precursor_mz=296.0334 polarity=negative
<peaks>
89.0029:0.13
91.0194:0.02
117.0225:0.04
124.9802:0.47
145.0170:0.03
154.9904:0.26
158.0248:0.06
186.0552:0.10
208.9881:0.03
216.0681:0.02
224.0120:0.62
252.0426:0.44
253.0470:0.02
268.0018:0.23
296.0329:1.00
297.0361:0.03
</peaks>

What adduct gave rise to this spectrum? [M-H]-. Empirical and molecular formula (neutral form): C13H12ClNO5. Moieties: carboxylic acid; amide; benzene ring; aryl chloride. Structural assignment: O=C(NC1(C(=O)O)CCC1)c1cc(Cl)c2c(c1)OCO2. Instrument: Bruker timsTOF Pro 2. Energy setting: 20/40/60 eV combined. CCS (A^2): 170.7.
